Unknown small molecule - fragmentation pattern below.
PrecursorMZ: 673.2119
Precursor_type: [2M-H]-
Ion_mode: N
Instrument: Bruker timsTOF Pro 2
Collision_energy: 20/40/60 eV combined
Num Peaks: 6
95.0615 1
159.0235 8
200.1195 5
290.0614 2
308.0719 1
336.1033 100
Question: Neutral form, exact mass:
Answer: 337.1096
Question: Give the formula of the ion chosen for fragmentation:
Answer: C30H37N6O8S2-
Question: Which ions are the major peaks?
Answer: 159.0235 C5H7N2O2S-
Question: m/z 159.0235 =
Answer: C5H7N2O2S-
Question: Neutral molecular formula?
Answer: C15H19N3O4S
Question: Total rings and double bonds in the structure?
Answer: 8
Question: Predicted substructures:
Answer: carboxylic acid, aniline nitrogen, sulfonamide, benzene ring, pyrazole
Question: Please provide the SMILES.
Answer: CCn1nccc1S(=O)(=O)N(C)c1cccc(CCC(=O)O)c1
